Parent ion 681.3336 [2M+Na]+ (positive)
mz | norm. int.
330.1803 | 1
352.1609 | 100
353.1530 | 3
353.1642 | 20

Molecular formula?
C16H22F3N3O
Write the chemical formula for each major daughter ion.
352.1609 C16H22F3N3NaO+
Which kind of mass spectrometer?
Bruker timsTOF Pro 2
Energy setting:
60 eV
Collision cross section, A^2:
255.8
